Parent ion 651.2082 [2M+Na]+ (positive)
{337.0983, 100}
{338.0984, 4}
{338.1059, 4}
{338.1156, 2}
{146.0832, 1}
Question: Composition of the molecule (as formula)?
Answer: C17H18N2O2S
Question: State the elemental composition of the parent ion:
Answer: C34H36N4NaO4S2+
Question: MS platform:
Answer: Bruker timsTOF Pro 2
Question: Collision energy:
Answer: 20 eV
Question: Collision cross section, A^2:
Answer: 250.7
